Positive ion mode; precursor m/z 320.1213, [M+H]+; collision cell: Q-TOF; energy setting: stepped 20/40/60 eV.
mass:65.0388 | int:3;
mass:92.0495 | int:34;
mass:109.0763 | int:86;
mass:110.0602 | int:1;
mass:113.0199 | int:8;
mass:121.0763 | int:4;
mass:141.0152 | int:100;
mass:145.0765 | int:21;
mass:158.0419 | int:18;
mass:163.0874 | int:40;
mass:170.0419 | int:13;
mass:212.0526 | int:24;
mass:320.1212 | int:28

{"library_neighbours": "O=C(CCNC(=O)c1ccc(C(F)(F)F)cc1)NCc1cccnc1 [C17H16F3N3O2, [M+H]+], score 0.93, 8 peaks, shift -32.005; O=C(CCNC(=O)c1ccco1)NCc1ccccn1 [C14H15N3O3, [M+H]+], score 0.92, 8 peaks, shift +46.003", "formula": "C16H15F2N3O2", "smiles": "Cc1ccc(NC(=O)CCNC(=O)c2c(F)cccc2F)nc1", "name": "3-[(2,6-difluorophenyl)formamido]-N-(5-methylpyridin-2-yl)propanamide"}
